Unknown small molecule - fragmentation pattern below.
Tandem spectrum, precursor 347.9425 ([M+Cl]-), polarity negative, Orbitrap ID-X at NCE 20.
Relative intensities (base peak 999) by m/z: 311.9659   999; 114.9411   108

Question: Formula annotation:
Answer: C13H9Cl2NO2S
Question: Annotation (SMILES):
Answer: CC(=O)c1ccc(NC(=O)c2cc(Cl)sc2Cl)cc1
